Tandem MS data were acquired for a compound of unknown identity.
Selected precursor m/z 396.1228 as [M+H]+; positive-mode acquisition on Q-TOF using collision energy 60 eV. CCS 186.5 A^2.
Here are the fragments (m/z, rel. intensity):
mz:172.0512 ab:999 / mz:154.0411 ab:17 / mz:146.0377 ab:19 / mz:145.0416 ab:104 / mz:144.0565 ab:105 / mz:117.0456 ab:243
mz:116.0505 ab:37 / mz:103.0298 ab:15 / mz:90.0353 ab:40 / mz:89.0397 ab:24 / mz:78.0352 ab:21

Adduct [M+H]+ -> M = 396.1228 - 1.0073 = 395.1155 Da
Taking C20H18ClN5O2 from the 149 candidates at 10 ppm (+1.6 ppm error, RDBE 14).
The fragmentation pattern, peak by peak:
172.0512 C9H6N3O+, loss of C11H13ClN2O
144.0565 C8H6N3+, loss of C12H13ClN2O2
117.0456 C7H5N2+, loss of C13H14ClN3O2
116.0505 C8H6N+, loss of C12H13ClN4O2
90.0353 C6H4N+, loss of C14H15ClN4O2
Fragment-to-structure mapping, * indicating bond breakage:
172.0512 *C(=O)c1cccnc1-n1cccn1
144.0565 *c1cccnc1-n1cccn1
Correct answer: CN(C(=O)c1cccnc1-n1cccn1)C1CCN(c2ccccc2Cl)C1=O with formula C20H18ClN5O2
